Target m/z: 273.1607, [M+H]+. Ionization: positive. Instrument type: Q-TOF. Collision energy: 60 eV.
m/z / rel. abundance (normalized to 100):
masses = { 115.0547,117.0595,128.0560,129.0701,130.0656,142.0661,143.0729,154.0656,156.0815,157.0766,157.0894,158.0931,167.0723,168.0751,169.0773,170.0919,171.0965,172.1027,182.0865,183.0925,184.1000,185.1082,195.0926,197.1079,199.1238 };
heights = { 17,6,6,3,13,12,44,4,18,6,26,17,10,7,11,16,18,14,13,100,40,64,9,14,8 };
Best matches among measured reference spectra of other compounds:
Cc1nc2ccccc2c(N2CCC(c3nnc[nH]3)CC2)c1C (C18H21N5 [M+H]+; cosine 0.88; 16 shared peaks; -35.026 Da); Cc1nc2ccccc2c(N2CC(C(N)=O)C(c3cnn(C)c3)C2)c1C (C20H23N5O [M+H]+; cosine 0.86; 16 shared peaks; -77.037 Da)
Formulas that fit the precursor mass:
C13H21FN2O3 (-0.7 ppm), C14H25O3P (-2.6 ppm), C7H22FN6O2P (+3.1 ppm), C16H20N2O2 (+3.5 ppm), C13H24ClF3 (+5.7 ppm); 15 CHNOPSFCl formulas within 10 ppm
Elemental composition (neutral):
C16H20N2O2
Structure, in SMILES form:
c1cccc2nc(C)c(C)c(N3CCOC(CO)C3)c12
